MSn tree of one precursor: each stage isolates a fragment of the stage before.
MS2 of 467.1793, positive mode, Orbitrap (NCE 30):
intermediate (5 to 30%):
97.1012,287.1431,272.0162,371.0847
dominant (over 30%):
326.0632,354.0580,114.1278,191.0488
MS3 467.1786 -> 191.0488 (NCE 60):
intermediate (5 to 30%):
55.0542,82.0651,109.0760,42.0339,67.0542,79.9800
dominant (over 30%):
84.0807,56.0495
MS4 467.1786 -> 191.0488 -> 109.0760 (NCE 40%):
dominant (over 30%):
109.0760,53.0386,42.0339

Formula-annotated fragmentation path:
C21H31N4O4S2+ -(C15H20N2OS)-> C6H11N2O3S+ -(H2O3S)-> C6H9N2+
Determine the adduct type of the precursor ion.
[M+H]+
Elemental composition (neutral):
C21H30N4O4S2
Molecular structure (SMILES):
CCc1nc(-c2csc(S(=O)(=O)N3CCCC(C(=O)NC4CCC(C)CC4)C3)c2)no1
Title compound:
1-{[4-(5-ETHYL-1,2,4-OXADIAZOL-3-YL)THIOPHEN-2-YL]SULFONYL}-N-(4-METHYLCYCLOHEXYL)PIPERIDINE-3-CARBOXAMIDE
